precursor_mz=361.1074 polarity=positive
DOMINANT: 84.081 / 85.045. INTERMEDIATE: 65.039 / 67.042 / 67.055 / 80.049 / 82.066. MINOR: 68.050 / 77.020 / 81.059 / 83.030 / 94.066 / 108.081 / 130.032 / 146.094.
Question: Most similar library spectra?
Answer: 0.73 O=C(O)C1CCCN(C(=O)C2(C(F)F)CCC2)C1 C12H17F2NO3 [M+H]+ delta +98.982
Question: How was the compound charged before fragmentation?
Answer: [M+H]+
Question: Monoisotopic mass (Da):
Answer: 360.0989
Question: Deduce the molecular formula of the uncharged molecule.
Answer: C12H22F2N2O4S2
Question: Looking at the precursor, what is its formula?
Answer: C12H23F2N2O4S2+
Question: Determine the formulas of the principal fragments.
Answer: 85.045 C5H6F+; 84.081 C5H10N+; 82.066 C5H8N+
Question: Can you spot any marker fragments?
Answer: 84.081 = tetrahydropyridinium (piperidine type)
Question: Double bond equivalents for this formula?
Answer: 2
Question: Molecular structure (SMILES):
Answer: CN(C)S(=O)(=O)C1CCCN(S(=O)(=O)CC2CC(F)(F)C2)C1
Question: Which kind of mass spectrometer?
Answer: Bruker timsTOF Pro 2
Question: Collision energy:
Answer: 60 eV
Question: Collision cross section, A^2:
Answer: 173.6
